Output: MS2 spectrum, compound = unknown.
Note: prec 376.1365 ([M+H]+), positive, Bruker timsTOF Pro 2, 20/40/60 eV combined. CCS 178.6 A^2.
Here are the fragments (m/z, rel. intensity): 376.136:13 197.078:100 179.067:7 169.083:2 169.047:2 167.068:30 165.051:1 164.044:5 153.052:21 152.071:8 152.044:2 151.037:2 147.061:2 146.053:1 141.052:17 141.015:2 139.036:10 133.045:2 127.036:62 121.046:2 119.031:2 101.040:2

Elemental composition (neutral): C20H19F2NO4
Please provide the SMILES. O=C(Nc1cccc2c1OCCO2)C1(c2ccc(F)cc2F)CCOCC1
